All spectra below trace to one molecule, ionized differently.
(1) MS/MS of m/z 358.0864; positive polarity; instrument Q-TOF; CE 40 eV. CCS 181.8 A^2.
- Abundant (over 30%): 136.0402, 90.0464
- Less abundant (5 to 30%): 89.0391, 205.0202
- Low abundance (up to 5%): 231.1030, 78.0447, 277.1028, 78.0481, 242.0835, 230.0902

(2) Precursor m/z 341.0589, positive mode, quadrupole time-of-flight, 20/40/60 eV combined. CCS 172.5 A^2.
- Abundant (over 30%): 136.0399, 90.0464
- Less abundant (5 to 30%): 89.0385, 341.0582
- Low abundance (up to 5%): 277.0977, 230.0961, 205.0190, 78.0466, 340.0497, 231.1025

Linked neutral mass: 340.0526 from 358.0864 as [M+NH4]+, 340.0516 from 341.0589 as [M+H]+
Q: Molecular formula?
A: C17H12N2O4S
Q: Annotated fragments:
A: from the [M+NH4]+ precursor, 205.0202 C10H7NO2S+, 136.0402 C7H6NO2+, 90.0464 C7H6+, 89.0391 C7H5+, 78.0447 C6H6+
Q: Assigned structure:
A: O=[N+]([O-])c1cccc(CN2c3cccc4cccc(c34)S2(=O)=O)c1
